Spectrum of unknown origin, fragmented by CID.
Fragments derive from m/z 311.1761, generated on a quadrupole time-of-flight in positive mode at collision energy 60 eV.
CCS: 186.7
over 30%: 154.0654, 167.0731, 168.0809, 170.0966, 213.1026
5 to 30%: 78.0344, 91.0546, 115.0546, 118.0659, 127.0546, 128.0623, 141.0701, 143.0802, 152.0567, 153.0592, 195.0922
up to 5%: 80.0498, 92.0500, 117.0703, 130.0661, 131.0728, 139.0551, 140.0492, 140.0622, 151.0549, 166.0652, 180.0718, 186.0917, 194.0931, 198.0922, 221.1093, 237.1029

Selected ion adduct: [M+H]+. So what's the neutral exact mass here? 310.1681. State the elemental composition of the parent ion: C19H23N2O2+. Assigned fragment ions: 213.1026 C13H13N2O+; 170.0966 C12H12N+; 168.0809 C12H10N+; 167.0731 C12H9N+; 154.0654 C11H8N+; 153.0592 C11H7N+; 91.0546 C7H7+; 78.0344 C5H4N+. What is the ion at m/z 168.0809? C12H10N+. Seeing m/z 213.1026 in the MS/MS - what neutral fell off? C6H10O. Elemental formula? C19H22N2O2. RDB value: 10. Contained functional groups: amide; methoxy; benzene ring; pyridine. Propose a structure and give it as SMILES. COCC(NC(=O)c1cncc(-c2cccc(C)c2)c1)C1CC1.
